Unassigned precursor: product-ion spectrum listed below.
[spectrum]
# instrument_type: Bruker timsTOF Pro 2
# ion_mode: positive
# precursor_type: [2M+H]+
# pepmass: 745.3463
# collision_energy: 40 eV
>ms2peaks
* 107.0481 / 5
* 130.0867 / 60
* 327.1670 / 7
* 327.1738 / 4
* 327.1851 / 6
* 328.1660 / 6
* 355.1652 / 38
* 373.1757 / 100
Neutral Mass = 372.1685
Precursor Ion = C40H49N4O10+
Fragments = 373.1757 C20H25N2O5+, 355.1652 C20H23N2O4+, 130.0867 C6H12NO2+, 107.0481 C7H7O+
Diagnostic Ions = 107.0481 = hydroxybenzyl
Formula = C20H24N2O5
Rdbe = 10
Groups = carboxylic acid; amide; benzene ring; piperidine
Smiles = Cc1noc(C)c1COc1ccc(CC(=O)N2CCCCC2C(=O)O)cc1
